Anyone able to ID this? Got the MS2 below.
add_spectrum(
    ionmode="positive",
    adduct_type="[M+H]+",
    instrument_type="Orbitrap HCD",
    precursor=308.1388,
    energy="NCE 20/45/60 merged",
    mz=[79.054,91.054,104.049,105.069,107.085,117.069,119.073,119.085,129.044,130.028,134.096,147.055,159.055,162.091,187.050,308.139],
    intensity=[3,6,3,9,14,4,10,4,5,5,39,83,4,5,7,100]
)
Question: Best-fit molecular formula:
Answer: C18H17N3O2
Question: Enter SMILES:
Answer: Cc1ccc(C)c(NC(=O)Cn2cnc3ccccc3c2=O)c1
